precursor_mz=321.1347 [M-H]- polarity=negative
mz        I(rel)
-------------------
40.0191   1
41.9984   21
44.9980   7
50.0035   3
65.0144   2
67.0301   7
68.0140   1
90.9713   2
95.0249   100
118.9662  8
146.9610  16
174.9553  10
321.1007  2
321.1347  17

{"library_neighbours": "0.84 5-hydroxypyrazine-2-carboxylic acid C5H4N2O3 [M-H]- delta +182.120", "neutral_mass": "322.1430", "formula": "C18H18N4O2", "precursor_ion": "C18H17N4O2-", "diagnostic_ions": "41.9984 = cyanate", "smiles": "O=C(Cc1c[nH]c2ccccc12)N1CCC(Oc2cnccn2)C1", "instrument": "Orbitrap ID-X, MSn scans merged into one pseudo-MS2", "collision_energy": "merged NCE 20/30/40/60"}
